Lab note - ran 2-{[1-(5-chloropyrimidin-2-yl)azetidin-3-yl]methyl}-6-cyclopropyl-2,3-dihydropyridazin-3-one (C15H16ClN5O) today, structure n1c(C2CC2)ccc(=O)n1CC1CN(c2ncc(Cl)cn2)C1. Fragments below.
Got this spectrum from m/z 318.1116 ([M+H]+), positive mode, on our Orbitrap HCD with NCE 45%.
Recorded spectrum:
95.049 17.3
137.071 9.5 "C7H9N2O+"
142.017 88.2 "C5H5ClN3+"
149.071 8.4 "C8H9N2O+"
177.102 16.7 "C10H13N2O+"
182.048 100.0 "C8H9ClN3+"
189.102 51.5 "C11H13N2O+"
318.112 9.1 "C15H17ClN5O+"
